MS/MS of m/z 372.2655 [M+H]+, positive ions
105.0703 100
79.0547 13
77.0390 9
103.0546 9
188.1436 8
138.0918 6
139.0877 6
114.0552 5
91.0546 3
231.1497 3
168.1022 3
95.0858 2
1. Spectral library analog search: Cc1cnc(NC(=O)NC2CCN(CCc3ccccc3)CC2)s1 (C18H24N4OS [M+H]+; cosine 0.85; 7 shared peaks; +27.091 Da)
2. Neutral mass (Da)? 371.2573
3. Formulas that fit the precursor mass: C21H38ClNO2 (-2.4 ppm), C22H33N3O2 (+2.5 ppm), C27H33N (-8.3 ppm); 22 CHNOPSFCl formulas within 10 ppm
4. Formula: C22H33N3O2
5. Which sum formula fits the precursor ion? C22H34N3O2+
6. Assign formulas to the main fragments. 188.1436 C13H18N+, 139.0877 C7H11N2O+, 138.0918 C8H12NO+, 105.0703 C8H9+, 103.0546 C8H7+, 91.0546 C7H7+, 79.0547 C6H7+, 77.0390 C6H5+
7. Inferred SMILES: O=C(NC1CCN(CCc2ccccc2)CC1)N1CCC2(CCCOC2)C1
8. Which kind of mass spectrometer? Bruker timsTOF Pro 2
9. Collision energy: 60 eV
10. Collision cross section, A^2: 195.3
